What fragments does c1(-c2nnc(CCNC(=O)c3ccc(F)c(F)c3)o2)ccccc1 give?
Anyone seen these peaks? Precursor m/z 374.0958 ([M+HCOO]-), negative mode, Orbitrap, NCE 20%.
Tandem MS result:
strong (>30%): 156.0260
medium (5-30%): 44.9977 328.0897 [C17H12F2N3O2-]
weak (<5%): 159.0558 [C9H7N2O-]
